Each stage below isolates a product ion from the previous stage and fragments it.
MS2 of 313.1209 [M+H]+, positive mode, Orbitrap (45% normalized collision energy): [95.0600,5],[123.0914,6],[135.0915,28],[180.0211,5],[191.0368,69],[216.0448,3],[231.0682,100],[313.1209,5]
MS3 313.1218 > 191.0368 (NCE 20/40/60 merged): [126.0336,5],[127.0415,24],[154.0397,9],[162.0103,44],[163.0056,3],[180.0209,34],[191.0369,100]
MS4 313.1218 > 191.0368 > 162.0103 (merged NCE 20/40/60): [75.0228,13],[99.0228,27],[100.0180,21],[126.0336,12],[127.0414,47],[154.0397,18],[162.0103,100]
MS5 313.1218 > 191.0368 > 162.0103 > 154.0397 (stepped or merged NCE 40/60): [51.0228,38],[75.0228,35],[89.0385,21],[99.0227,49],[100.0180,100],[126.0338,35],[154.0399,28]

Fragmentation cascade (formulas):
C17H18ClN4+ -(C7H10N2)-> C10H8ClN2+ -(CH3N)-> C9H5ClN+
formula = C17H17ClN4
smiles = c1c(C)cnn1CC1CN(c2ccc3cc(Cl)ccc3n2)C1
